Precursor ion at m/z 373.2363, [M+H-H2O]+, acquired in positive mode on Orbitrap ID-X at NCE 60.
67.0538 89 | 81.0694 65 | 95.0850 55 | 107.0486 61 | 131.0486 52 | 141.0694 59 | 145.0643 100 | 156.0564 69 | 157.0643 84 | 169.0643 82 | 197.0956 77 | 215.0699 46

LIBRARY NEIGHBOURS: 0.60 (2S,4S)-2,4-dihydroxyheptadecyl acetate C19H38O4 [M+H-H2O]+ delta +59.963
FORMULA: C23H34O5
CLASS: Benzene and substituted derivatives / Phenoxyacetic acid derivatives
SMILES: C(CC1C(O)CC2Cc3c(cccc3OCC(=O)O)CC21)C(O)CCCCC
NAME: Treprostinil
